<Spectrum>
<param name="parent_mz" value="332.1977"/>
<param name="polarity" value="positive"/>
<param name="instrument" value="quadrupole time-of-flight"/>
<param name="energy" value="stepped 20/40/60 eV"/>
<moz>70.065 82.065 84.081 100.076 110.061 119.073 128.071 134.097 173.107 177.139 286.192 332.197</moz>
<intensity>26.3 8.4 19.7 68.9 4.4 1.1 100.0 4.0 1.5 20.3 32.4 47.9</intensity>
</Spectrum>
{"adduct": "[M+H]+", "formula": "C18H25N3O3", "name": "1-{2-[4-(3-methylphenyl)piperazin-1-yl]-2-oxoethyl}pyrrolidine-2-carboxylic acid", "smiles": "Cc1cccc(N2CCN(C(=O)CN3CCCC3C(=O)O)CC2)c1"}
